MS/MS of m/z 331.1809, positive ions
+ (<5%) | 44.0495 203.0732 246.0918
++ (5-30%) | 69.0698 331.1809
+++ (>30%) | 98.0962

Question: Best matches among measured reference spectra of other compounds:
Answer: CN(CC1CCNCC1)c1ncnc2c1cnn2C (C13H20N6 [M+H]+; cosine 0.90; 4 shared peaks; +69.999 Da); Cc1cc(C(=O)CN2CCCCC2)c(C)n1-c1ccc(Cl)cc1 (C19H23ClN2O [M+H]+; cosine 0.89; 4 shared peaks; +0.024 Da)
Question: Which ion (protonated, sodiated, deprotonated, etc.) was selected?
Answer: [M+H]+
Question: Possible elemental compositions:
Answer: C14H24ClFN6 (+0.4 ppm), C9H21F3N8O2 (-1.0 ppm), C22H22N2O (+1.2 ppm); 18 CHNOPSFCl formulas within 5 ppm
Question: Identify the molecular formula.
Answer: C22H22N2O
Question: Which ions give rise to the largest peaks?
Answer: 246.0918 C17H12NO+, 98.0962 C6H12N+, 69.0698 C5H9+, 44.0495 C2H6N+
Question: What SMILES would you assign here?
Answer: CC1CCCN1CCc1cc2cc(-c3ccc(C#N)cc3)ccc2o1
Question: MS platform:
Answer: Orbitrap ID-X
Question: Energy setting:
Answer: stepped or merged NCE 20/30/60
